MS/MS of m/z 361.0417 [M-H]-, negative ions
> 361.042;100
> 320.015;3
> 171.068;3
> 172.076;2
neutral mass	362.0492
formula	C17H15ClN2O3S
name	N-(4-CHLOROPHENYL)-4-(3,5-DIMETHYL-1,2-OXAZOL-4-YL)BENZENE-1-SULFONAMIDE
smiles	c1cc(NS(=O)(=O)c2ccc(-c3c(C)noc3C)cc2)ccc1Cl
instrument	Orbitrap ID-X
collision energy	20% (normalized)
